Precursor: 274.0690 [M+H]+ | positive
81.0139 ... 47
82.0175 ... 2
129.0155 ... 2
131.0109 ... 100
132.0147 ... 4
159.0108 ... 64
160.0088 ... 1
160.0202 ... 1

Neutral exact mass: 273.0613
Which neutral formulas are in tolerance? C12H10F3NO3 (+1.6 ppm), C8H20NO3PS2 (-1.8 ppm), C9H15Cl2F2N3 (+2.2 ppm), C8H12N5O4P (-3.5 ppm), C10H7F4N5 (-7.5 ppm); 30 CHNOPSFCl formulas within 10 ppm
Write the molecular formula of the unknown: C12H10F3NO3
The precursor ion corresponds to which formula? C12H11F3NO3+
Assign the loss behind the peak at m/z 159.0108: C3H9F2O2
Structure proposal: O=C(O)C1CCN(C(=O)c2ccc(F)c(F)c2F)C1
What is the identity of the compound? 1-(2,3,4-trifluorobenzoyl)pyrrolidine-3-carboxylic acid
Instrument: Bruker timsTOF Pro 2
CE: 60 eV
CCS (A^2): 151.8
